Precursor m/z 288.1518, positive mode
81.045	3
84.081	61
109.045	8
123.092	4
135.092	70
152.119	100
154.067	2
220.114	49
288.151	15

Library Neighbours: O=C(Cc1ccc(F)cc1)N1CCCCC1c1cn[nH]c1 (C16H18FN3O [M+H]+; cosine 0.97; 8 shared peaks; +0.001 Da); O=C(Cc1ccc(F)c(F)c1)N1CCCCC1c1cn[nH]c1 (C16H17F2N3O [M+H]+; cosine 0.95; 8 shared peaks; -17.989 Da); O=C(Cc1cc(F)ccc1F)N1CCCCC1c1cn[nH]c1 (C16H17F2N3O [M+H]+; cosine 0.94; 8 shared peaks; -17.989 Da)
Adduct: [M+H]+
Candidate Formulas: C14H23FNO2P (-1.8 ppm), C16H18FN3O (+3.9 ppm), C10H20F3N3O3 (-4.0 ppm), C11H24F2NO3P (-5.8 ppm), C12H24ClF2NO2 (-6.4 ppm); 16 CHNOPSFCl formulas within 10 ppm
Formula: C16H18FN3O
Diagnostic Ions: 109.045 = fluorobenzyl, 84.081 = tetrahydropyridinium (piperidine type)
Name: 2-(2-fluorophenyl)-1-[2-(1H-pyrazol-4-yl)piperidin-1-yl]ethan-1-one
Smiles: c1ccc(CC(=O)N2CCCCC2c2cn[nH]c2)c(F)c1
Instrument: Bruker timsTOF Pro 2
Collision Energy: 20 eV
